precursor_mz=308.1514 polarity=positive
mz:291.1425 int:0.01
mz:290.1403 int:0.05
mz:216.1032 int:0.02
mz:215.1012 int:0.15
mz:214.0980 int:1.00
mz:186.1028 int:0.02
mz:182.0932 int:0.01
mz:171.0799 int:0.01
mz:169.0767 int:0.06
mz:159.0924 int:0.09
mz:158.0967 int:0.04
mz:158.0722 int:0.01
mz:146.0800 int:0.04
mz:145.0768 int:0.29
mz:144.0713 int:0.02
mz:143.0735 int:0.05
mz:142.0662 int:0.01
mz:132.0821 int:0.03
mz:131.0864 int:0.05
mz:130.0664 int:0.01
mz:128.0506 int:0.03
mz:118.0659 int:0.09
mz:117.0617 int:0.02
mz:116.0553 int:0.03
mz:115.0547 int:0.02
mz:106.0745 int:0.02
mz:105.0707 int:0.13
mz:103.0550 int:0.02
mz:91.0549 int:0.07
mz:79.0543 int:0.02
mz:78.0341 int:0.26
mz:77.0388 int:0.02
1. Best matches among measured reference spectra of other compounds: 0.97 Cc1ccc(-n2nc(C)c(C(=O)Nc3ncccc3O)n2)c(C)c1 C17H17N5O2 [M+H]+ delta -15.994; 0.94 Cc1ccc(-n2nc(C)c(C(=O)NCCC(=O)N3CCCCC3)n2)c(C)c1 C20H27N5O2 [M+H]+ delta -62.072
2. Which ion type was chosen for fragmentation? [M+H]+
3. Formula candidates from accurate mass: C11H22ClF4N3 (+0.9 ppm), C14H18FN5O2 (-1.1 ppm), C17H17N5O (+2.6 ppm), C9H18F5N5O (+3.2 ppm), C11H22ClN5O3 (+9.8 ppm); 24 CHNOPSFCl formulas within 10 ppm
4. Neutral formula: C17H17N5O
5. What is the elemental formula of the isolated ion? C17H18N5O+
6. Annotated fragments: 214.0980 C12H12N3O+, 169.0767 C11H9N2+, 105.0707 C8H9+, 91.0549 C7H7+, 78.0341 C5H4N+
7. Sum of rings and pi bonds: 12
8. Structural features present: amide, benzene ring, pyridine
9. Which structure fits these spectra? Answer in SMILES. Cc1ccc(-n2nc(C)c(C(=O)Nc3ccccn3)n2)c(C)c1
10. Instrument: Bruker timsTOF Pro 2
11. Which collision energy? 40 eV
12. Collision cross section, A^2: 179.2
